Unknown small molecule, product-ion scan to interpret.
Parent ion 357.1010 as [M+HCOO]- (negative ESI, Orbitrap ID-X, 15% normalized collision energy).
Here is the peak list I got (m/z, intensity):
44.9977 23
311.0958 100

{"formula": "C18H17ClN2O", "smiles": "c1ccc(CNC(=O)CCc2ccc3cc[nH]c3c2)cc1Cl", "name": "N-[(3-CHLOROPHENYL)METHYL]-3-(1H-INDOL-6-YL)PROPANAMIDE"}
